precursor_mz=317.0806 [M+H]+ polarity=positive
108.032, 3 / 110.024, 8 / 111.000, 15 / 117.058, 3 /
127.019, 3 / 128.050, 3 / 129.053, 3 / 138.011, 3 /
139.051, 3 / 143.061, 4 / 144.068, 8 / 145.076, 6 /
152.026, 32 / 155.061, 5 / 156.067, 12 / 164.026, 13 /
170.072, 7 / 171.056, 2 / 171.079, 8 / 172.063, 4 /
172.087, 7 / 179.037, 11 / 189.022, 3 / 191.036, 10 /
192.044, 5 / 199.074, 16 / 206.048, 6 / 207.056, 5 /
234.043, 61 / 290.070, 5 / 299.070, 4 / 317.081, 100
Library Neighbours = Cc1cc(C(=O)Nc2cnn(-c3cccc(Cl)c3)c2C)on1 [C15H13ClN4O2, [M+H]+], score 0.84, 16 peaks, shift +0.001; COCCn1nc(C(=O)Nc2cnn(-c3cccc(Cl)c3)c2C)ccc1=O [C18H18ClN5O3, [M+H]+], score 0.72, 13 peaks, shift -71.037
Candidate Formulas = C12H22ClFO2S2 (-0.2 ppm), C15H13ClN4O2 (+2.0 ppm), C15H15F3O2S (-3.7 ppm), C11H17N4O3PS (-8.1 ppm), C9H18Cl2N4O4 (+8.9 ppm); 76 CHNOPSFCl formulas within 10 ppm
Formula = C15H13ClN4O2
Fragments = 234.043 C11H9ClN3O+, 206.048 C10H9ClN3+, 179.037 C9H8ClN2+, 172.087 C10H10N3+, 170.072 C10H8N3+, 156.067 C10H8N2+, 111.000 C6H4Cl+, 110.024 C5H4NO2+
Smiles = Cc1cc(C(=O)Nc2cnn(-c3cccc(Cl)c3)c2C)no1
Instrument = Bruker timsTOF Pro 2
Collision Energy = 20/40/60 eV combined
Ccs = 177.8
